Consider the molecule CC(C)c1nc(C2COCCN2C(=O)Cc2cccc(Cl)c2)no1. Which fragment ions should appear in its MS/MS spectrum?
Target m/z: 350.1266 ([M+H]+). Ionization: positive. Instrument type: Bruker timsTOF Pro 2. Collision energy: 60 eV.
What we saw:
strong (>30%): 86.060 [C4H8NO+] 125.016 [C7H6Cl+]
medium (5-30%): 89.039 [C7H5+] 99.000
weak (<5%): 84.045 [C4H6NO+] 111.055 [C5H7N2O+]
CCS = 180.1
